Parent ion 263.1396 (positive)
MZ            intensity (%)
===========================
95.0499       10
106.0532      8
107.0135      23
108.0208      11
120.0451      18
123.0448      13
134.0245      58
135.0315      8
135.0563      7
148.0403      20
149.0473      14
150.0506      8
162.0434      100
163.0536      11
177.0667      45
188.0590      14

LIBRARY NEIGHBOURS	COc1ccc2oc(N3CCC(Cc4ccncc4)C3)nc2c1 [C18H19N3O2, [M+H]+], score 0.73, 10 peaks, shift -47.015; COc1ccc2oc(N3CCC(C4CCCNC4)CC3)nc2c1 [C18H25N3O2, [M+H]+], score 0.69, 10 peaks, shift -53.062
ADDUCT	[M+H]+
FORMULA	C14H18N2O3
PRECURSOR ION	C14H19N2O3+
FRAGMENTS	188.0590 C10H8N2O2+; 177.0667 C9H9N2O2+; 162.0434 C8H6N2O2+; 149.0473 C8H7NO2+; 148.0403 C8H6NO2+; 134.0245 C7H4NO2+; 120.0451 C7H6NO+; 95.0499 C6H7O+
SMILES	COc1ccc2oc(N3CCC(OC)CC3)nc2c1
NAME	5-methoxy-2-(4-methoxypiperidin-1-yl)-1,3-benzoxazole
INSTRUMENT	Bruker timsTOF Pro 2
COLLISION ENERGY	60 eV
CCS	160.5
